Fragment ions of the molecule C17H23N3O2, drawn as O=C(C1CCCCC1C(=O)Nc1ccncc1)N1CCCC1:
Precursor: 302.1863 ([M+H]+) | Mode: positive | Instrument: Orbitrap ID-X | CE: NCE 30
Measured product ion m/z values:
strong (>30%): 208.1336 [C12H18NO2+]
medium (5-30%): 95.0605 [C5H7N2+] 231.1133 [C13H15N2O2+]
weak (<5%): 98.0602 [C5H8NO+] 180.1387 [C11H18NO+]
